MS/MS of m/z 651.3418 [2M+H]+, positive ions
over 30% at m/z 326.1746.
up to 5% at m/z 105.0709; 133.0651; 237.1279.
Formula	C20H23NO3
Fragments	326.1746 C20H24NO3+
Smiles	Cc1ccc(CN(CCO)C(=O)C2OCCc3ccccc32)cc1
Instrument	Bruker timsTOF Pro 2
Collision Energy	20 eV
Ccs	251.1
